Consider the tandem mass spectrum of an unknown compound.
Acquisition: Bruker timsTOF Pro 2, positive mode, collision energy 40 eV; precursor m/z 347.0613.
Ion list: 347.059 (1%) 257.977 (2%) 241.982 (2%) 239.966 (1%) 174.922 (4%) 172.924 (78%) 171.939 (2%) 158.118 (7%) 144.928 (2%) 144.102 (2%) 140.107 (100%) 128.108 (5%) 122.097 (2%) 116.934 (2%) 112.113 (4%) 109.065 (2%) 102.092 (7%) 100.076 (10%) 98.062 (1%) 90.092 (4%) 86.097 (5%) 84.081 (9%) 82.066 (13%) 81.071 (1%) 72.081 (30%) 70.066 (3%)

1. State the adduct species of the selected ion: [M+H]+
2. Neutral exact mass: 346.0528
3. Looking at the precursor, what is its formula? C13H20BrN2O4+
4. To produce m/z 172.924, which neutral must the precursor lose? C8H18N2O2
5. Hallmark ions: 100.076 = methylene-morpholinium
6. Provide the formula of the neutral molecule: C13H19BrN2O4
7. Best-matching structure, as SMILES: N(CC1(CO)COCC(C)N1C)C(=O)c1coc(Br)c1
8. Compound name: 5-bromo-N-{[(3S,5R)-3-(hydroxymethyl)-4,5-dimethylmorpholin-3-yl]methyl}furan-3-carboxamide
